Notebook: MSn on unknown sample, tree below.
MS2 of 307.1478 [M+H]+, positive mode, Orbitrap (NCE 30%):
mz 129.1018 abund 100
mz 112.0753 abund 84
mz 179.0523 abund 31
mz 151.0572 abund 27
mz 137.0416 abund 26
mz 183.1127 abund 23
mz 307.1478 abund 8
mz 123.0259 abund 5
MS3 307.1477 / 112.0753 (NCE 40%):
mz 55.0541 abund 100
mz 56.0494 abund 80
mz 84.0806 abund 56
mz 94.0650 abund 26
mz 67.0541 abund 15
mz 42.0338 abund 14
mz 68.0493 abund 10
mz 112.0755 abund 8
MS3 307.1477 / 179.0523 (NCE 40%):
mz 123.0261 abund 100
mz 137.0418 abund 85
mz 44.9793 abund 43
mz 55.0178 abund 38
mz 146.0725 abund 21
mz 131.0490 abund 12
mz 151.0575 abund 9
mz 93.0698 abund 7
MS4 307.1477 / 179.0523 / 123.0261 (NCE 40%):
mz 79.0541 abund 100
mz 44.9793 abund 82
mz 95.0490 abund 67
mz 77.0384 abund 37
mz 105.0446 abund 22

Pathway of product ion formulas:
C16H23N2O2S+, minus C10H13NOS gives C6H10NO+
C16H23N2O2S+, minus C6H12N2O gives C10H11OS+, minus C3H4O gives C7H7S+
formula	C16H22N2O2S
name	1-(3-p-Tolylsulfanyl-propionyl)-piperidine-4-carboxylic acid amide
smiles	C1CN(C(=O)CCSc2ccc(C)cc2)CCC1C(N)=O
